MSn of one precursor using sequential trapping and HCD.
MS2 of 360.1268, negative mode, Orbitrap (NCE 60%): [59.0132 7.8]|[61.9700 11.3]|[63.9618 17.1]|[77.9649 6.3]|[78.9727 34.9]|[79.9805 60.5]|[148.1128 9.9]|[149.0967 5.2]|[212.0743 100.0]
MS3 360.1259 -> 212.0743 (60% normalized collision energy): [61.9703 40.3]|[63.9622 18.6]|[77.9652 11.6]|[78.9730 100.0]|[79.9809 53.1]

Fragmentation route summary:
C19H22NO4S- -(C9H8O2)-> C10H14NO2S-
{"adduct": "[M-H]-", "formula": "C19H23NO4S", "smiles": "c1cc(CC)cc(S(=O)(=O)NC(CC(=O)O)c2ccccc2)c1CC"}
